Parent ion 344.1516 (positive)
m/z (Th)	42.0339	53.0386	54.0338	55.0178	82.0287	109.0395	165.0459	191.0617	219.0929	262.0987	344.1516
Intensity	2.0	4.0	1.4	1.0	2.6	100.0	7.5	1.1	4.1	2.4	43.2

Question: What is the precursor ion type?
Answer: [M+H]+
Question: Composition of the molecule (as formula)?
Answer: C17H18FN5O2
Question: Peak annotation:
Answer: 219.0929 C12H12FN2O+; 165.0459 C8H6FN2O+; 109.0395 C5H5N2O+; 53.0386 C4H5+
Question: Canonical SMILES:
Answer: Cn1cc(C(=O)NC2CCN(c3nc4c(F)cccc4o3)CC2)cn1
Question: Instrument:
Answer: Orbitrap ID-X, MSn scans merged into one pseudo-MS2
Question: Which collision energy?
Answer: stepped or merged NCE 15/20/30/40/60
